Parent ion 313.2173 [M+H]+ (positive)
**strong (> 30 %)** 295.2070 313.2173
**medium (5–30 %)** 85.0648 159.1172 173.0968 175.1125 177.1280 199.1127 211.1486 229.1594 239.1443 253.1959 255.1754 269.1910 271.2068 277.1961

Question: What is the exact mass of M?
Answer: 312.2089
Question: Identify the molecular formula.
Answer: C21H28O2
Question: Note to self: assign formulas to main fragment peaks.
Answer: 295.2070 C21H27O+, 255.1754 C18H23O+, 253.1959 C19H25+, 229.1594 C16H21O+, 85.0648 C5H9O+
Question: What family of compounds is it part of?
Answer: Steroids and steroid derivatives / Pregnane steroids
Question: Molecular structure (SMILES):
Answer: CC(=O)C1CCC2C3C=CC4=CC(=O)CCC4(C)C3CCC12C
Question: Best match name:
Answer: Pregna-4,6-diene-3,20-dione
Question: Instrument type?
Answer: Orbitrap ID-X
Question: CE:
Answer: NCE 20%
